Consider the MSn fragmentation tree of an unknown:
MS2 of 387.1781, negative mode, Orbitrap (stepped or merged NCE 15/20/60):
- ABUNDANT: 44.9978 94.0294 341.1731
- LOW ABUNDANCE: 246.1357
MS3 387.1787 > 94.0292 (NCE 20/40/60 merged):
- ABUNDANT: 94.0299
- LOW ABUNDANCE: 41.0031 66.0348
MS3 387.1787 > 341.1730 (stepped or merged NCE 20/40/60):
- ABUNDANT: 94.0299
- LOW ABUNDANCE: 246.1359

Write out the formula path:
C18H23N6O4- -(C13H19N5O3)-> C5H4NO-
C18H23N6O4- -(CH2O2)-> C17H21N6O2-
1. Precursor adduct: [M+HCOO]-
2. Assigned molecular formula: C17H22N6O2
3. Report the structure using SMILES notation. Cc1nc2n(n1)CC(NC(=O)N1CCC(Oc3ccncc3)C1)CC2
